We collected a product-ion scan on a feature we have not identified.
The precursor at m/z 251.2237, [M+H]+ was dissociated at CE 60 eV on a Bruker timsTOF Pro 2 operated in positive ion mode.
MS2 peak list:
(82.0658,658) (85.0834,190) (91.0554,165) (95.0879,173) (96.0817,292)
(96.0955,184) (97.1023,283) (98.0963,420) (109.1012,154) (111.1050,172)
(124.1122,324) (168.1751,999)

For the [M+H]+ case the neutral comes to 251.2237 - 1.0073 = 250.2164 Da.
Of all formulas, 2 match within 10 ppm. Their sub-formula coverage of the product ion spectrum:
C11H27FN4O -1.9 ppm, 4%
C14H26N4 +2.7 ppm, 86%
On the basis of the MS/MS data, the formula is C14H26N4 (+2.7 ppm; 4 rings and double bonds).
Here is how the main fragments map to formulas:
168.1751 C11H22N+, loss of C3H5N3
124.1122 C8H14N+, loss of C6H13N3
111.1050 C7H13N+, loss of C7H14N3
98.0963 C6H12N+, loss of C8H15N3
97.1023 C7H13+, loss of C7H14N4
96.0817 C6H10N+, loss of C8H17N3
82.0658 C5H8N+, loss of C9H19N3
Parts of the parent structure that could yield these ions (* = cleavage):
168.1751 *CN1CCCC(CC)(CC)CC1
These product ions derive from CCC1(CC)CCCN(Cc2ncnn2C)CC1, molecular formula C14H26N4.
